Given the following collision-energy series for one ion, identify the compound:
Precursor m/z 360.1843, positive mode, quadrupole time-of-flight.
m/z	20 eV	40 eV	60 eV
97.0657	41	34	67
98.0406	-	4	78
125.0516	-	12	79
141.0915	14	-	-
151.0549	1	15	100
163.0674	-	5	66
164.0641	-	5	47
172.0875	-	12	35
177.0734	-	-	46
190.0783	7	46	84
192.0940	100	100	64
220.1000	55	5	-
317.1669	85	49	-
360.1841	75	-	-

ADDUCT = [M+H]+
FRAGMENTS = 220.1000 C10H11FN5+; 177.0734 C11H10FO+; 151.0549 C9H8FO+; 141.0915 C8H13O2+; 97.0657 C6H9O+
FORMULA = C18H22FN5O2
SMILES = O=C(CCC1CCCOC1)Nc1cc(-n2nnnc2C2CC2)ccc1F
